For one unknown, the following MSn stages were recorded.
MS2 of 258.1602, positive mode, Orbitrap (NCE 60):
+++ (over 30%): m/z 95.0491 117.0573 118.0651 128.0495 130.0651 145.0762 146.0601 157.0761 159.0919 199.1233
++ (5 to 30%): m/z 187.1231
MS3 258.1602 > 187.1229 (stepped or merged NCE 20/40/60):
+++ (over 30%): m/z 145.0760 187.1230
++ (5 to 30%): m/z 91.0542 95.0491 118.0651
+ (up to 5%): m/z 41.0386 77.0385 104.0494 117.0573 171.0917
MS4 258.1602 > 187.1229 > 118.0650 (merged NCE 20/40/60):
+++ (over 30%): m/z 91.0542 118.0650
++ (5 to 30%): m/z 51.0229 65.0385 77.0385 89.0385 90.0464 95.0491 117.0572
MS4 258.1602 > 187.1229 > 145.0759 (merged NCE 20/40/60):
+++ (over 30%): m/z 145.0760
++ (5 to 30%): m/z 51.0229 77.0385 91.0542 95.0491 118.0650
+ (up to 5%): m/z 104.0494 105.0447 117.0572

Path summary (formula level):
C15H20N3O+ -(C3H5NO)-> C12H15N2+ -(C3H6)-> C9H9N2+
{"adduct": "[M+H]+", "formula": "C15H19N3O", "smiles": "c1cccc(-n2cc(CNC(C)=O)c(C(C)C)n2)c1"}
